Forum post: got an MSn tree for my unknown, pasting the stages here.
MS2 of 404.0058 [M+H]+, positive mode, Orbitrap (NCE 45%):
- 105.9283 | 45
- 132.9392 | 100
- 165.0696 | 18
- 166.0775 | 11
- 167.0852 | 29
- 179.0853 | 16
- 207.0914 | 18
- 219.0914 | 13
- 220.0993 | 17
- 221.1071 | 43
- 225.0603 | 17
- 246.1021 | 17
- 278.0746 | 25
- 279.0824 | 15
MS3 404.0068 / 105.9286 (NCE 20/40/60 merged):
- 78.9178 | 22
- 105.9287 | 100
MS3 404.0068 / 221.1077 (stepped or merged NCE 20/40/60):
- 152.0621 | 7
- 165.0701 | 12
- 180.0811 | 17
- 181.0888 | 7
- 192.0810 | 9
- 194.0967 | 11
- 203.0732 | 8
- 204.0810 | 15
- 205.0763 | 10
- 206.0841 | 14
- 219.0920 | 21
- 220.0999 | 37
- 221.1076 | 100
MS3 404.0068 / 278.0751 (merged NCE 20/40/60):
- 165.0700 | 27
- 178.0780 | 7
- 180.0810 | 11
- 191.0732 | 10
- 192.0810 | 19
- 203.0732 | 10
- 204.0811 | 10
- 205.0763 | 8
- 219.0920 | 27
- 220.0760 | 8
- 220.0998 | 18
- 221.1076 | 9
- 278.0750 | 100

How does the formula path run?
C17H15BrN3O2S+, minus CH3BrO2 gives C16H12N3S+
Which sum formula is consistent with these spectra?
C17H14BrN3O2S
Structure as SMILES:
O=C(O)CSc1nnc(Br)n1-c1ccc(C2CC2)c2ccccc12
Putative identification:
Lesinurad
